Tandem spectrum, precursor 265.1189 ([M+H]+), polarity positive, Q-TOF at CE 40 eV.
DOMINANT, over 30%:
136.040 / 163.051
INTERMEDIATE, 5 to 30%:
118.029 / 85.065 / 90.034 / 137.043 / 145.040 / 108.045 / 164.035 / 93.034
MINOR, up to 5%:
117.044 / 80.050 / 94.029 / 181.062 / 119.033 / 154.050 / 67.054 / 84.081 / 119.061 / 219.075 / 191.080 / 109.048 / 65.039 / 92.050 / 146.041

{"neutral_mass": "264.1110", "formula": "C13H16N2O4", "precursor_ion": "C13H17N2O4+", "groups": "carboxylic acid, amide, pyridine", "smiles": "Cc1nc(C(=O)NC2(C)CCOC2)ccc1C(=O)O"}
